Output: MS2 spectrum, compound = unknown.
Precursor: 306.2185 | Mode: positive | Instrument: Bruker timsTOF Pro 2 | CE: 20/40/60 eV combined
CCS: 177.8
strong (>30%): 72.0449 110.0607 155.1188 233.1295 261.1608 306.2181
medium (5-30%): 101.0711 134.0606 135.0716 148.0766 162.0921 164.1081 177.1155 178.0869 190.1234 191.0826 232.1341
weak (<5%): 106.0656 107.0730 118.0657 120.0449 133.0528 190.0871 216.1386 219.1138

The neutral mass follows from [M+H]+ as 306.2185 - 1.0073 = 305.2112 Da.
10 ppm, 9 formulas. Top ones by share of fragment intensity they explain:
C17H27N3O2 +2.9 ppm, 95%
C10H24FN9O +8.0 ppm, 50%
C14H31N3O2S -8.1 ppm, 36%
Top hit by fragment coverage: C17H27N3O2 [+2.9 ppm, RDBE 6]
Fragment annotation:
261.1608 C15H21N2O2+, loss of dimethylamine or ethylamine (C2H7N)
233.1295 C13H17N2O2+, loss of C4H11N
232.1341 C14H18NO2+, loss of C3H10N2
162.0921 C10H12NO+, loss of C7H16N2O
155.1188 C8H15N2O+, loss of C9H13NO
134.0606 C8H8NO+, loss of C9H20N2O
110.0607 C6H8NO+, loss of C11H20N2O
101.0711 C4H9N2O+, loss of C13H19NO
72.0449 C3H6NO+, loss of C14H22N2O
Fragment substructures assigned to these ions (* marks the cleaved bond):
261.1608 *C(=O)N1CCC(Nc2cccc(OCCC)c2)CC1
233.1295 *COc1cccc(NC2CCN(C(*)=O)CC2)c1
162.0921 *C(*)Nc1cccc(OCCC)c1
155.1188 *C1CCN(C(=O)N(C)C)CC1
We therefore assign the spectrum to CCCOc1cccc(NC2CCN(C(=O)N(C)C)CC2)c1, a compound of formula C17H27N3O2.
